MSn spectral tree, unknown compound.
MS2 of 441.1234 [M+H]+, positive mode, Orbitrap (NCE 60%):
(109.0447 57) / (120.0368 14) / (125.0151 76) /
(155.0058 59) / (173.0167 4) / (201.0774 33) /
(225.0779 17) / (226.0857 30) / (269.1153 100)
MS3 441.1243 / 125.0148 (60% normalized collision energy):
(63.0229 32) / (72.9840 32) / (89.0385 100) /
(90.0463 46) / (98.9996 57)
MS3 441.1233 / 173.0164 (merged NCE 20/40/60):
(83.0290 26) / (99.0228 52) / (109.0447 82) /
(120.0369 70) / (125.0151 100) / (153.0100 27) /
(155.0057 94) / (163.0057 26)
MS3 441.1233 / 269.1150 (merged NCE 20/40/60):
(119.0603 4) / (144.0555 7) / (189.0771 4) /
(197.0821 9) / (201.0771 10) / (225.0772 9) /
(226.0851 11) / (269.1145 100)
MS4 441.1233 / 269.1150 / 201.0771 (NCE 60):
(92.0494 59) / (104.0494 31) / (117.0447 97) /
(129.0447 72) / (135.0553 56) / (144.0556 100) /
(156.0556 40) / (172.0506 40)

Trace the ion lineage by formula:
C21H19ClFN6O2+, minus C13H12N6O gives C8H7ClFO+
C21H19ClFN6O2+, minus C8H6ClFO gives C13H13N6O+, minus C3H4N2 gives C10H9N4O+
formula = C21H18ClFN6O2
class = Diazines / Pyrimidines and pyrimidine derivatives
smiles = c1cn(C(CO)c2ccc(Cl)c(F)c2)c(=O)cc1-c1ccnc(Nc2ccnn2C)n1
name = Ravoxertinib
